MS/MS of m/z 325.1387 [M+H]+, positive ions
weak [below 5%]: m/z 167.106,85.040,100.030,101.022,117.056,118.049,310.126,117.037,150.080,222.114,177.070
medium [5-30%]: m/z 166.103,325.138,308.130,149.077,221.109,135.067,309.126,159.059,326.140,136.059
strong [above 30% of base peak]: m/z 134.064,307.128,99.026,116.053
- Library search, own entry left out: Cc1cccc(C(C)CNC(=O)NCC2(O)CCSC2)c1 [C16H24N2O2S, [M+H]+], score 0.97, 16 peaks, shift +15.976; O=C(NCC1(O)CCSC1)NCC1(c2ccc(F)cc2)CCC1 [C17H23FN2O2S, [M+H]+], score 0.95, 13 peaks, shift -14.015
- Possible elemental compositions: C16H21FN2O2S (+2.0 ppm), C19H20N2OS (+5.5 ppm), C10H22Cl2N8 (-9.3 ppm); 50 CHNOPSFCl formulas within 10 ppm
- Assigned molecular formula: C16H21FN2O2S
- Which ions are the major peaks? 307.128 C16H20FN2OS+; 166.103 C10H13FN+; 134.064 C5H12NOS+; 116.053 C5H10NS+; 99.026 C5H7S+
- What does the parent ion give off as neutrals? H2O (water) to 307.128
- Unsaturation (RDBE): 7
- Which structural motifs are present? alcohol; urea; thioether; benzene ring; aryl fluoride
- Annotated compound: 3-{[1-(2-fluorophenyl)cyclopropyl]methyl}-1-[(3-hydroxythiolan-3-yl)methyl]urea
- Identify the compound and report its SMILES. O=C(NCC1(O)CCSC1)NCC1(c2ccccc2F)CC1
- MS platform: Bruker timsTOF Pro 2
- Energy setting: 20 eV
- CCS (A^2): 172.7
